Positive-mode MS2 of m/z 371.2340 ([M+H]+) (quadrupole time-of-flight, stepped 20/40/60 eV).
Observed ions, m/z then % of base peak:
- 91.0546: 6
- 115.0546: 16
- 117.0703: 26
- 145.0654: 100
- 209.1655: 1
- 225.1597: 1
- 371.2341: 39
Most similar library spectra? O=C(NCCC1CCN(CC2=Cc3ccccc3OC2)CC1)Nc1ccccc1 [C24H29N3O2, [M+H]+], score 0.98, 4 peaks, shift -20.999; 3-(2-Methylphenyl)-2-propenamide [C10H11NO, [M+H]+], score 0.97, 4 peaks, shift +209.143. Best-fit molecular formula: C22H30N2O3. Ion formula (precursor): C22H31N2O3+. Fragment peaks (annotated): 145.0654 C10H9O+, 117.0703 C9H9+, 115.0546 C9H7+. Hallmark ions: 91.0546 = benzyl/tropylium. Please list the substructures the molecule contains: amide, benzene ring, piperidine, morpholine. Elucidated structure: CC1CN(C(=O)C2CCN(C(=O)c3ccc4c(c3)CCC4)CC2)CC(C)O1.
